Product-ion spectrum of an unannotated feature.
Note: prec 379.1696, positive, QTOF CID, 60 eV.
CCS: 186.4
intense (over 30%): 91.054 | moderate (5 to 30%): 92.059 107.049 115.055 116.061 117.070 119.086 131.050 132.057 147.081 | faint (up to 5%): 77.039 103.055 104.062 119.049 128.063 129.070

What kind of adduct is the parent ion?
[M+H]+
Which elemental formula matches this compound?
C19H26N2O4S
Which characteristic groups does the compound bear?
amide, methoxy, sulfonamide, benzene ring, piperidine
Proposed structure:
COc1ccccc1C1(C(=O)NC2CCN(S(=O)(=O)C3CC3)CC2)CC1
